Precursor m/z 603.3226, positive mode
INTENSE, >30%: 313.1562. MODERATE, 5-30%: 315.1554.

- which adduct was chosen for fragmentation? [2M+Na]+
- Formula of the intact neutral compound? C13H26N2O3S
- Which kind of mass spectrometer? Bruker timsTOF Pro 2
- Which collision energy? 20 eV
- Collision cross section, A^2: 249.8
